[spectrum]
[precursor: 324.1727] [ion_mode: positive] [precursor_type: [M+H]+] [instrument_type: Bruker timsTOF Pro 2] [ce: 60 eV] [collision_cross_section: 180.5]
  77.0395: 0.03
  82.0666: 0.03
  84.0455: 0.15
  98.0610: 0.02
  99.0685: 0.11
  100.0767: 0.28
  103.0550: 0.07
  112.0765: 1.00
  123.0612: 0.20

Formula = C16H22FN3O3
Smiles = Cc1ccc(CNC(=O)CN2CCOC(C)C2C(N)=O)cc1F
Name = (2R,3S)-4-({[(3-fluoro-4-methylphenyl)methyl]carbamoyl}methyl)-2-methylmorpholine-3-carboxamide
